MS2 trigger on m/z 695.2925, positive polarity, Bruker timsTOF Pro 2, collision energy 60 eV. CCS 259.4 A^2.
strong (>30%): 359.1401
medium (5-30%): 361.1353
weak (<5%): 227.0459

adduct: [2M+Na]+
neutral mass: 336.1508
formula: C17H24N2O3S
precursor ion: C34H48N4NaO6S2+
fragments: 359.1401 C17H24N2NaO3S+; 227.0459 C7H12N2NaO3S+
name: 4-[2-(3,3-dimethyl-2-phenylazetidin-1-yl)-2-oxoethyl]-1lambda6-thiomorpholine-1,1-dione
smiles: CC1(C)CN(C(=O)CN2CCS(=O)(=O)CC2)C1c1ccccc1
